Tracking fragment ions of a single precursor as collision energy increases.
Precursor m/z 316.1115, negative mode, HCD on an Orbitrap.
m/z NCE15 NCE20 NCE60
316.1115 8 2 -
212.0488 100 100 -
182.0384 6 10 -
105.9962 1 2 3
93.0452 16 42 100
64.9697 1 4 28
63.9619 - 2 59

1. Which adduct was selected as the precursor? [M-H]-
2. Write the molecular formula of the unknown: C16H19N3O2S
3. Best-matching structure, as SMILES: O=S(=O)(CCc1ccccc1)NC1CN(c2ccccn2)C1
4. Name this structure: 2-phenyl-N-[1-(pyridin-2-yl)azetidin-3-yl]ethane-1-sulfonamide
